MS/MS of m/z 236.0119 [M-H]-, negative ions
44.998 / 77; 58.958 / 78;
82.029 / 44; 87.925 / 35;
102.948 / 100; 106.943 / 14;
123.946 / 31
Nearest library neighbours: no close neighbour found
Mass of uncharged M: 237.0193
Which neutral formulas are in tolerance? C10H8NO4P (+0.3 ppm), C11H8ClNO3 (-0.4 ppm), C9H10ClF2NS (+0.5 ppm), C7H6F3N3OS (+3.4 ppm), C5H9ClN5O2P (+4.0 ppm); 12 CHNOPSFCl formulas within 5 ppm
Composition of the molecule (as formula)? C11H8ClNO3
Which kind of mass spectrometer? Orbitrap ID-X
Energy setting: NCE 60
